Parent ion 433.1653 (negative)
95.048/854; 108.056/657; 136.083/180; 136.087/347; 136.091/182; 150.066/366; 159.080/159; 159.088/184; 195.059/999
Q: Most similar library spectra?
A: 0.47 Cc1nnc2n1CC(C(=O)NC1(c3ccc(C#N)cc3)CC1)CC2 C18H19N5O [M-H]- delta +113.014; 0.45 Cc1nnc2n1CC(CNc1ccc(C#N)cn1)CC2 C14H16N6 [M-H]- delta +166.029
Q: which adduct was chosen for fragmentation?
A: [M+HCOO]-
Q: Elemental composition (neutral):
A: C20H25ClN4O2
Q: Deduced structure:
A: Cc1nnc2n1CC(C(=O)NCC1(c3cccc(Cl)c3)CCOCC1)CC2
Q: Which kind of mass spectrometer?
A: Bruker timsTOF Pro 2
Q: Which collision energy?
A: 60 eV
Q: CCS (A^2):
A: 211.4
